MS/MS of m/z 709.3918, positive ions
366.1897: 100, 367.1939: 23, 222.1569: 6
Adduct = [2M+Na]+
Formula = C18H25N5O2
Fragments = 366.1897 C18H25N5NaO2+, 222.1569 C10H21N3NaO+
Smiles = CN(C)C(=O)C1CCCN1CCCNC(=O)c1n[nH]c2ccccc12
Instrument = Bruker timsTOF Pro 2
Collision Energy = 20/40/60 eV combined
Ccs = 255.5
